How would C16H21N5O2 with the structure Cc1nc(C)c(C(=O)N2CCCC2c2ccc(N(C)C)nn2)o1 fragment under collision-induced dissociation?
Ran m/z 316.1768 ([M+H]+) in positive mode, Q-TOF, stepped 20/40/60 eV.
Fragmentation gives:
medium | 161.0952,133.0764 [C8H9N2+],219.1246 [C11H15N4O+],132.0683 [C8H8N2+],118.0530 [C7H6N2+],131.0607 [C8H7N2+]
strong | 176.1189 [C10H14N3+],316.1774 [C16H22N5O2+]
Ion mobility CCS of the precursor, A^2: 177.5
